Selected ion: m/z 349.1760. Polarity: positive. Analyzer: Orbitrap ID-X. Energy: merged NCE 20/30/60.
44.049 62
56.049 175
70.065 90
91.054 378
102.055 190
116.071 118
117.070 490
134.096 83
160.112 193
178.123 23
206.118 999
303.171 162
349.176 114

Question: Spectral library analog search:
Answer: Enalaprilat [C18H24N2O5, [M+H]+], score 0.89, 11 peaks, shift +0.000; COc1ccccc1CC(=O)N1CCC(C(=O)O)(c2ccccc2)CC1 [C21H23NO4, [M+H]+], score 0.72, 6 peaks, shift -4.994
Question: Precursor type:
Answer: [M+H]+
Question: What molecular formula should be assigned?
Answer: C18H24N2O5
Question: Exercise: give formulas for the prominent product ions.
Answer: 303.171 C17H23N2O3+, 206.118 C12H16NO2+, 160.112 C11H14N+, 117.070 C9H9+, 116.071 C5H10NO2+, 102.055 C4H8NO2+, 91.054 C7H7+, 56.049 C3H6N+
Question: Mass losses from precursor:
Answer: CH2O2 (formic acid (or H2O + CO)) to 303.171
Question: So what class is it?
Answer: Carboxylic acids and derivatives / Amino acids, peptides, and analogues
Question: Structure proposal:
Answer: CC(NC(CCc1ccccc1)C(=O)O)C(=O)N1CCCC1C(=O)O
Question: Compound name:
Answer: Enalaprilat
